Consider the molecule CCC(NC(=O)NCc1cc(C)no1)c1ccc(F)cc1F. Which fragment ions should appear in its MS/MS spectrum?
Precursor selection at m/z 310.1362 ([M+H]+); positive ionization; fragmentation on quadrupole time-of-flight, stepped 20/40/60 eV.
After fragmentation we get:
mz 127.036 intensity 100 C7H5F2+ | mz 155.067 intensity 19 C9H9F2+ | mz 156.077 intensity 11 C6H10N3O2+ |
mz 72.044 intensity 7 | mz 96.045 intensity 5 C5H6NO+ | mz 310.136 intensity 3 C15H18F2N3O2+ |
mz 101.020 intensity 3
